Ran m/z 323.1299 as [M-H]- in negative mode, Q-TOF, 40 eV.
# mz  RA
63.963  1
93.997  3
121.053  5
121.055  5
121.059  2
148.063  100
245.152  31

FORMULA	C13H20N6O2S
NAME	N-[(1-methanesulfonylpiperidin-4-yl)methyl]-1-methyl-1H-pyrazolo[3,4-d]pyrimidin-4-amine
SMILES	Cn1ncc2c(NCC3CCN(S(C)(=O)=O)CC3)ncnc21
